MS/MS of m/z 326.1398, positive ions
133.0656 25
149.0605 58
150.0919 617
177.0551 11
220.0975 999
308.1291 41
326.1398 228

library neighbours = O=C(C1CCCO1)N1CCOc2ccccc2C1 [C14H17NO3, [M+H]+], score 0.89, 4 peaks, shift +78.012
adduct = [M+H]+
formula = C19H19NO4
fragments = 220.0975 C12H14NO3+; 150.0919 C9H12NO+; 149.0605 C9H9O2+
rdbe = 11
smiles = O=C(O)c1ccc(CCC(=O)N2CCOc3ccccc3C2)cc1
name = 4-[3-oxo-3-(2,3,4,5-tetrahydro-1,4-benzoxazepin-4-yl)propyl]benzoic acid
instrument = Bruker timsTOF Pro 2
collision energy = 20 eV
ccs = 177.0
